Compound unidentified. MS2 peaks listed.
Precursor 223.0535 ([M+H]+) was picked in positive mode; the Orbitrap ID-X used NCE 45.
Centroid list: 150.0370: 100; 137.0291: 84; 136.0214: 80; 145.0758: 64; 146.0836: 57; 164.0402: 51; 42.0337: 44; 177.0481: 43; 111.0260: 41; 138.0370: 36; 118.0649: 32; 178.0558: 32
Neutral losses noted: CH2O2 (formic acid (or H2O + CO)) to 177.0481. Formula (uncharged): C10H10N2O2S. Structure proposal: Cn1cc(-c2sc(C(=O)O)cc2C)cn1.
